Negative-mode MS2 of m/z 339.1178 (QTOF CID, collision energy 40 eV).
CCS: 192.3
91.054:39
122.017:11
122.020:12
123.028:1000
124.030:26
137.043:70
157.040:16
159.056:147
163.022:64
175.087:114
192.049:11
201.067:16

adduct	[M-H]-
formula	C19H20N2O2S
name	N-(1-acetyl-2,3-dihydro-1H-indol-5-yl)-2-[(4-methylphenyl)sulfanyl]acetamide
smiles	CC(=O)N1CCc2cc(NC(=O)CSc3ccc(C)cc3)ccc21
